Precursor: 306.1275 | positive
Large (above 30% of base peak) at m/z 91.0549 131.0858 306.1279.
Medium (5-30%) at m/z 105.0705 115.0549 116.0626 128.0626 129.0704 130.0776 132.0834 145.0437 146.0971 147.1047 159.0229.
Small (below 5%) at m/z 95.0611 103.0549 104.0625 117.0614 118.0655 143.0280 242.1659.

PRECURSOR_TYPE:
[M+H]+
Mass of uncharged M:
305.1198
Predicted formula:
C15H19N3O2S
Which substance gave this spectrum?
2-[(1-ethyl-1H-imidazol-4-yl)sulfonyl]-1-methyl-1,2,3,4-tetrahydroisoquinoline
Can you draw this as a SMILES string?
CCn1cnc(S(=O)(=O)N2CCc3ccccc3C2C)c1
MS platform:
Bruker timsTOF Pro 2
Collision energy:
stepped 20/40/60 eV
Collision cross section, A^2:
167.6
